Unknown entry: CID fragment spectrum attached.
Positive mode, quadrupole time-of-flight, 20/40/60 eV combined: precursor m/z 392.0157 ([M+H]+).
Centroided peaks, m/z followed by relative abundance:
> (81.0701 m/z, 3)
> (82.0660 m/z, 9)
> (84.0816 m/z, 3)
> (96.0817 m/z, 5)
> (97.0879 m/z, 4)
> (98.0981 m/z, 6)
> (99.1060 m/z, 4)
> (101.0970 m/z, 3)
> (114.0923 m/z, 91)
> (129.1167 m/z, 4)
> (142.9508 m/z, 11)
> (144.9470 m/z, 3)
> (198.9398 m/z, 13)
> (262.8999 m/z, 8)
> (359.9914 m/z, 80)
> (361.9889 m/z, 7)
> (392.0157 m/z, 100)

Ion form [M+H]+; neutral M computed as 392.0157 - 1.0073 = 391.0084.
Allowing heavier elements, C14H18BrNO5S fits at -1.2 ppm (RDBE 6).
Main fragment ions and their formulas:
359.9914 C13H15BrNO4S+, loss of methanol (CH4O)
198.9398 C7H4BrO2+, loss of C7H15NO3S
114.0923 C6H12NO+, loss of C8H7BrO4S
99.1060 C6H13N+, loss of C8H6BrO5S
98.0981 C6H12N+, loss of C8H7BrO5S
96.0817 C6H10N+, loss of C8H9BrO5S
82.0660 C5H8N+, loss of C9H11BrO5S
Explained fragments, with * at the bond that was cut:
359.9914 *C1CCN(S(=O)(=O)c2ccc(C(=O)O)cc2Br)CC1C
198.9398 *c1ccc(C(=O)O)cc1Br
99.1060 *C1CCN(*)CC1C
98.0981 *C1CCN(*)CC1C
Annotation: COC1CCN(S(=O)(=O)c2ccc(C(=O)O)cc2Br)CC1C, C14H18BrNO5S
